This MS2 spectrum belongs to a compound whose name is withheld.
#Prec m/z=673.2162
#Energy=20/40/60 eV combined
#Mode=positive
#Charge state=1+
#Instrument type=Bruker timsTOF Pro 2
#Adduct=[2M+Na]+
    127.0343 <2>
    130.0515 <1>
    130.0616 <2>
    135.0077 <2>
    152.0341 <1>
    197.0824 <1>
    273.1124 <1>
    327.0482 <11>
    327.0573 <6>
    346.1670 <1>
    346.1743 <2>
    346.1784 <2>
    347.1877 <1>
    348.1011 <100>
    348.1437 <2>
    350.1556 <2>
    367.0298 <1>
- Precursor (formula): C32H34F4N2NaO8+
- Formula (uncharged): C16H17F2NO4
- Which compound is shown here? 2-{[4-(2,4-difluorophenyl)oxan-4-yl]carbamoyl}cyclopropane-1-carboxylic acid
- Tentative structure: O=C(O)C1CC1C(=O)NC1(c2ccc(F)cc2F)CCOCC1
